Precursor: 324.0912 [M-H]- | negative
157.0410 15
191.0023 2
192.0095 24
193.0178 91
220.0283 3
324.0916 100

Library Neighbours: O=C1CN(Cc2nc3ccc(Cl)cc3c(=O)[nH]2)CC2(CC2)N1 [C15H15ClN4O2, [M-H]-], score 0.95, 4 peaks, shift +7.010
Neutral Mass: 325.0982
Formula: C18H16ClN3O
Rdbe: 12
Smiles: Clc1ccc2c(=O)[nH]c(CN3CCc4ccccc4C3)nc2c1
Instrument: Bruker timsTOF Pro 2
Collision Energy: 20/40/60 eV combined
Ccs: 180.0
